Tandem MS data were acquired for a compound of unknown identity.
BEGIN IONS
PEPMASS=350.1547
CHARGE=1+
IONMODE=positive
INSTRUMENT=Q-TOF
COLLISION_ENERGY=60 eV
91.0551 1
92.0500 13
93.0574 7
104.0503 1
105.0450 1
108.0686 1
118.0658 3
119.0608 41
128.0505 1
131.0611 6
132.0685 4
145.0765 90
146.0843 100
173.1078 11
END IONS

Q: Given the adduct [M+H]+, what is the neutral mass? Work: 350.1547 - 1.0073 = 349.1474 Da.
Of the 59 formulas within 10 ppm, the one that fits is C17H23N3O3S (+4.0 ppm, RDBE 8).
Going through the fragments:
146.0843 C9H10N2+, loss of C8H14NO3S
145.0765 C9H9N2+, loss of C8H15NO3S
132.0685 C8H8N2+, loss of C9H16NO3S
131.0611 C8H7N2+, loss of C9H17NO3S
119.0608 C7H7N2+, loss of C10H17NO3S
93.0574 C6H7N+, loss of C11H17N2O3S
92.0500 C6H6N+, loss of C11H18N2O3S
Substructures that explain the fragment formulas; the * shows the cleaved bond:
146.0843 *Cc1cn2cccc(C)c2n1
145.0765 *Cc1cn2cccc(C)c2n1
132.0685 *c1cn2cccc(C)c2n1
131.0611 *c1cn2cccc(C)c2n1
The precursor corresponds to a C17H23N3O3S species with structure Cc1cccn2cc(CS(=O)(=O)C(C)C(=O)NC3CCCC3)nc12.
